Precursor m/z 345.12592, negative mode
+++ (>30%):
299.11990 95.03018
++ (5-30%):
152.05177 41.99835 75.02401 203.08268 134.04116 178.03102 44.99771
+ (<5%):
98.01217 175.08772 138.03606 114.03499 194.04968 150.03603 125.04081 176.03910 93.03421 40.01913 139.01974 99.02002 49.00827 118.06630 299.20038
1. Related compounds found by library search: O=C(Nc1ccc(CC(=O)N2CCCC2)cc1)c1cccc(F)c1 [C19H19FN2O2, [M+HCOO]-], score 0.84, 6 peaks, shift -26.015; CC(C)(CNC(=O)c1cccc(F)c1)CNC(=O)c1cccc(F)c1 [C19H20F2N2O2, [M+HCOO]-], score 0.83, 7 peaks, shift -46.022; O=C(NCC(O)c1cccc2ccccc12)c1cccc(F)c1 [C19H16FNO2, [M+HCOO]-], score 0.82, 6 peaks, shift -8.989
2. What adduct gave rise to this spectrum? [M+HCOO]-
3. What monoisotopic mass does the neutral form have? 300.1274
4. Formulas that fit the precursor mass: C17H17FN2O2 (+1.0 ppm), C10H17FN8S (-1.2 ppm), C7H15F3N8O2 (+2.4 ppm), C14H18F2N2O3 (-2.8 ppm), C9H21FN4O4S (+3.2 ppm); 18 CHNOPSFCl formulas within 5 ppm
5. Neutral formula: C17H17FN2O2
6. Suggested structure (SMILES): CC(NC(=O)CNC(=O)c1cccc(F)c1)c1ccccc1
7. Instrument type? Orbitrap ID-X, MSn scans merged into one pseudo-MS2
8. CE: NCE 15/20/40/60 merged
